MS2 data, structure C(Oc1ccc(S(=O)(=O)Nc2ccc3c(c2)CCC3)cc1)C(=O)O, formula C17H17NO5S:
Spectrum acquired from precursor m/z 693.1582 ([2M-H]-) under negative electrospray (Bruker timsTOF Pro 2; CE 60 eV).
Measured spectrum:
strong (>30%): 288.0703
medium (5-30%): 93.0348 155.9887
weak (<5%): 108.0215 195.0362
CCS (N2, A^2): 243.5
